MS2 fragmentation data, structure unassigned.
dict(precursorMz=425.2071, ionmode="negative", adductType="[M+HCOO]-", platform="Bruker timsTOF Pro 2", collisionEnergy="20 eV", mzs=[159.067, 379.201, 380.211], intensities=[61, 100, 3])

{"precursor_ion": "C20H25N8O3-", "fragments": "379.201 C19H23N8O-, 159.067 C8H7N4-", "formula": "C19H24N8O", "rdbe": "12", "groups": "amide; benzene ring; piperidine; pyrazole", "smiles": "Cc1cc(N2CCCC(NC(=O)Cn3nnc(-c4ccccc4)n3)C2)n(C)n1"}
